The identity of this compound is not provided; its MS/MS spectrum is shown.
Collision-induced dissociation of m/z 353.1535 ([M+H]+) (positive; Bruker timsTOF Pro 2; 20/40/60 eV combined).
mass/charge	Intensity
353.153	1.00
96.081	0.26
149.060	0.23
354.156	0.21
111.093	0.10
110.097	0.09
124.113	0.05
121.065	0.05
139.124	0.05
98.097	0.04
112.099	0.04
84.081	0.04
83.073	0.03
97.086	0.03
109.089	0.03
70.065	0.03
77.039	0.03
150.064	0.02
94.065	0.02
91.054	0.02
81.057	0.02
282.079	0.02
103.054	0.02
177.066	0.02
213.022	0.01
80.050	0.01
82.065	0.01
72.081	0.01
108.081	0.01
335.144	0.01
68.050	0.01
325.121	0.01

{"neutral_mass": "352.1457", "precursor_ion": "C17H25N2O4S+", "fragments": "149.060 C9H9O2+, 124.113 C8H14N+, 111.093 C6H11N2+, 110.097 C7H12N+, 96.081 C6H10N+", "diagnostic_ions": "70.065 = pyrrolinium (proline/pyrrolidine immonium)", "formula": "C17H24N2O4S", "rdbe": "7", "groups": "carboxylic acid; tertiary amine; sulfonamide; benzene ring; pyrrolidine", "smiles": "Cc1cc(C(=O)O)cc(S(=O)(=O)N2CCC(N3CCCC3)C2)c1C", "name": "3-{[1,3'-bipyrrolidine]-1'-sulfonyl}-4,5-dimethylbenzoic acid"}
